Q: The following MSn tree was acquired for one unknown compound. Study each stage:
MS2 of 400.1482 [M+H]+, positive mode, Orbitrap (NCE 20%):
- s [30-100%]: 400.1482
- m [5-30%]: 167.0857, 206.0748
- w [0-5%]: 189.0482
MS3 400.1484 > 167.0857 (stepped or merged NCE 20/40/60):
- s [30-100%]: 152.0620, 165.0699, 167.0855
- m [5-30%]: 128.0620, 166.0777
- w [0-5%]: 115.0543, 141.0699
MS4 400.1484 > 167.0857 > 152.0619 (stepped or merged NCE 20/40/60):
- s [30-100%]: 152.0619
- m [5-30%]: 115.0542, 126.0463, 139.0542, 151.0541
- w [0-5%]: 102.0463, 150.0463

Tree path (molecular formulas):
C24H22N3OS+ -(C11H11N3OS)-> C13H11+ -(CH3)-> C12H8+
Elemental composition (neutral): C24H21N3OS
Top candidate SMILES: c1(C(C(=O)NCCc2csc(-c3ccncc3)n2)c2ccccc2)ccccc1
